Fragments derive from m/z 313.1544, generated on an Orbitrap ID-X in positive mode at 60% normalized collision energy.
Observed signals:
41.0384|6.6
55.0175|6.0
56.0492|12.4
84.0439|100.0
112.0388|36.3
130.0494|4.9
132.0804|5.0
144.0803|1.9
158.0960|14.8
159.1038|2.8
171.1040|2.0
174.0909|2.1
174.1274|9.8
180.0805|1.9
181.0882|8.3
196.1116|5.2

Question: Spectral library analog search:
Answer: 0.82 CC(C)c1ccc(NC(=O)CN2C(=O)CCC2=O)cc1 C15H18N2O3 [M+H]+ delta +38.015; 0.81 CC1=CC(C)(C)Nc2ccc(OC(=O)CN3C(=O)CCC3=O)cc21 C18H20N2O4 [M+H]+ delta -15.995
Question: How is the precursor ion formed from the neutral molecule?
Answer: [M+H]+
Question: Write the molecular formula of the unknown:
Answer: C18H20N2O3
Question: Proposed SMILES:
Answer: CC1=CC(C)(C)N(C(=O)CN2C(=O)CCC2=O)c2ccccc21
